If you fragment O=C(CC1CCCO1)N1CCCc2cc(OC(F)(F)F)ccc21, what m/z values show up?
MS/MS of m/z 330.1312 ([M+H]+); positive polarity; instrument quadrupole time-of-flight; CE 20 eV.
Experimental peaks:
# strong (> 30 %)
218.0796 [C10H11F3NO+] 330.1319 [C16H19F3NO3+]
# medium (5–30 %)
71.0509 [C4H7O+] 113.0608 [C6H9O2+]
# weak (≤ 5 %)
244.0589 [C11H9F3NO2+] 312.1221 [C16H17F3NO2+]
Collision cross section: 173.3
